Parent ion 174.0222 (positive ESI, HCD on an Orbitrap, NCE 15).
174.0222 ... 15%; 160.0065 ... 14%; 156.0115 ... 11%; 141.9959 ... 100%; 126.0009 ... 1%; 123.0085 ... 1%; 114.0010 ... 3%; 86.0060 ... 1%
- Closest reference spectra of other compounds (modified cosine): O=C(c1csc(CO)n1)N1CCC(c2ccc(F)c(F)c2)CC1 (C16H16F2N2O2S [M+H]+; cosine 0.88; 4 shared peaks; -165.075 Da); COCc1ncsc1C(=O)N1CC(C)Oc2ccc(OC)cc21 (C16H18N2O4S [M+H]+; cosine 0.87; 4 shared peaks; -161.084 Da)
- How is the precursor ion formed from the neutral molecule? [M+H]+
- Which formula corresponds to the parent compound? C6H7NO3S
- What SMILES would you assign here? COCc1ncsc1C(=O)O
